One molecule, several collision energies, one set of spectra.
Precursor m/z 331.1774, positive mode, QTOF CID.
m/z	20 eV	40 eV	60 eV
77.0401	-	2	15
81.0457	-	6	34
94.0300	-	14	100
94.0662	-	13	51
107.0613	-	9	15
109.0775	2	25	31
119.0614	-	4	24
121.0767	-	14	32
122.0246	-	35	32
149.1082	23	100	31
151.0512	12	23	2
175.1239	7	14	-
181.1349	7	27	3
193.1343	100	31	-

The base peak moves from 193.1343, C11H17N2O+, at the lowest energy to 94.0300, C5H4NO+, at the highest.
- How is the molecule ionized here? [M+H]+
- Molecular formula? C17H22N4O3
- Canonical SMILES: CCn1cc(C2OCCCC2CNC(=O)c2ncccc2O)cn1
